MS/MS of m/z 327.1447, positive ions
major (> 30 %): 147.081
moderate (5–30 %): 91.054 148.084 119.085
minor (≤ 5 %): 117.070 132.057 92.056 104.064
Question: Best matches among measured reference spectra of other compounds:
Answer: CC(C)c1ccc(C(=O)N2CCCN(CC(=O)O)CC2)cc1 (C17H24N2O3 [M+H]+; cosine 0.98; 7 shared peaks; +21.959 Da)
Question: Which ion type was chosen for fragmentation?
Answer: [M+H]+
Question: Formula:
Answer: C17H18N4O3
Question: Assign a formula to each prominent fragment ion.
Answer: 147.081 C10H11O+, 119.085 C9H11+, 117.070 C9H9+, 91.054 C7H7+
Question: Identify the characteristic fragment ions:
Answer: 91.054 = benzyl/tropylium
Question: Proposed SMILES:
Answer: CC(C)c1ccc(C(=O)NCCn2cc(C#N)c(=O)[nH]c2=O)cc1
Question: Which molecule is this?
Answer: N-[2-(5-cyano-2,4-dioxo-1,2,3,4-tetrahydropyrimidin-1-yl)ethyl]-4-(propan-2-yl)benzamide
Question: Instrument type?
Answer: Bruker timsTOF Pro 2
Question: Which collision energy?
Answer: 40 eV
Question: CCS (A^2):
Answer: 189.3
